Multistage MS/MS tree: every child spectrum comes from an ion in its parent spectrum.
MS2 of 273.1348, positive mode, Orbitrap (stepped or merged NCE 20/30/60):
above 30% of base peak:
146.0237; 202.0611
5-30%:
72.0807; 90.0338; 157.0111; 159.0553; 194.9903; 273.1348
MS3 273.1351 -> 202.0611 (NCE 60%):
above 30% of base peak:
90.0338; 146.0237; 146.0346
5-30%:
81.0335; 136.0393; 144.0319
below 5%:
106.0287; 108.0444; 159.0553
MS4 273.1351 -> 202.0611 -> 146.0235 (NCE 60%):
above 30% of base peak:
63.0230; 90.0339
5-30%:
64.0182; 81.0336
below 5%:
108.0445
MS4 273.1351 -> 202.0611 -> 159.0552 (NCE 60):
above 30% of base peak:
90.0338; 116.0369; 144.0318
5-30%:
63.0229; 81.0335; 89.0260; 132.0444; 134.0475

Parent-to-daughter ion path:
C14H17N4O2+ -(C4H9N)-> C10H8N3O2+ -(C2H4N2)-> C8H4NO2+
C14H17N4O2+ -(C4H9N)-> C10H8N3O2+ -(CHNO)-> C9H7N2O+
{"adduct": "[M+H]+", "formula": "C14H16N4O2", "smiles": "Cc1nnc(-c2ccc(NC(=O)N3CCCC3)cc2)o1"}
